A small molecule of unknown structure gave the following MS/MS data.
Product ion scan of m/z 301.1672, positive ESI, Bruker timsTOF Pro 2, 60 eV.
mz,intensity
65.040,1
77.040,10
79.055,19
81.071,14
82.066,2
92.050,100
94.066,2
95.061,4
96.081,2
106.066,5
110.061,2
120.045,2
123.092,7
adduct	[M+H]+
neutral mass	300.1586
precursor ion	C16H21N4O2+
fragments	92.050 C6H6N+, 81.071 C6H9+, 79.055 C6H7+
formula	C16H20N4O2
rdbe	9
groups	amide; pyridine
smiles	c1(C)nc(C2(NC(=O)c3cccc(C)n3)CCCCC2)no1
name	6-methyl-N-[1-(5-methyl-1,2,4-oxadiazol-3-yl)cyclohexyl]pyridine-2-carboxamide
